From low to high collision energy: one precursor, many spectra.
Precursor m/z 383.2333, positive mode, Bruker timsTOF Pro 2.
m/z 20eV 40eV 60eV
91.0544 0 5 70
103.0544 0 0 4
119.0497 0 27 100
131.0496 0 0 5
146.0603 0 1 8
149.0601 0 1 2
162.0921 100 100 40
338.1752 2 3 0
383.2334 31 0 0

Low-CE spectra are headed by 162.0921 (C10H12NO+); high-CE spectra are headed by 119.0497 (C8H7O+).
1. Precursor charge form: [M+H]+
2. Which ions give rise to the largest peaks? 162.0921 C10H12NO+, 119.0497 C8H7O+, 91.0544 C7H7+
3. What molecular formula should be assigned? C23H30N2O3
4. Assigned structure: CN(C)Cc1ccccc1C(=O)N1CCc2cc(OCC)c(OCC)cc2C1
